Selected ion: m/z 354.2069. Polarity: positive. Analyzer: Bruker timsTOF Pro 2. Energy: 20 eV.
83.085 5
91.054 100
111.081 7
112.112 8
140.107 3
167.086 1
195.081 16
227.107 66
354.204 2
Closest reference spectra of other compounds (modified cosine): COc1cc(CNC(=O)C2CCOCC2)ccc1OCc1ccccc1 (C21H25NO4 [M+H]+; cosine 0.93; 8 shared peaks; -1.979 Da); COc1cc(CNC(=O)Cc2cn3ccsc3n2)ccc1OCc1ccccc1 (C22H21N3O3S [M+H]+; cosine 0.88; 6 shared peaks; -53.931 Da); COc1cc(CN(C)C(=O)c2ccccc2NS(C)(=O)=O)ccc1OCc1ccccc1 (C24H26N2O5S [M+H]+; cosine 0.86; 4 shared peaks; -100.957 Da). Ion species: [M+H]+. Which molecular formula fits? C22H27NO3. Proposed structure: COc1cc(CNC(=O)C2CCCCC2)ccc1OCc1ccccc1.
